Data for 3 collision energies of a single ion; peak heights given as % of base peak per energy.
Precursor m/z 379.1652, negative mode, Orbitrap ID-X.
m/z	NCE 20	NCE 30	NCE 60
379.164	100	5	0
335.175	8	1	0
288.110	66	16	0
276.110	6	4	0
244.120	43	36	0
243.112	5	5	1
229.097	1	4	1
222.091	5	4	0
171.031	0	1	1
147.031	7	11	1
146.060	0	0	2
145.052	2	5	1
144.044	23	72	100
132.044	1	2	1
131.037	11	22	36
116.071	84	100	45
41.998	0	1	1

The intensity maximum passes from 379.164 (C22H23N2O4-) at low energy to 144.044 (C9H6NO-) at high energy.
Which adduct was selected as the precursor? [M-H]-. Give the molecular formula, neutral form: C22H24N2O4. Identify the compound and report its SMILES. CC(C)C(NC(=O)Cn1ccc2cc(OCc3ccccc3)ccc21)C(=O)O.
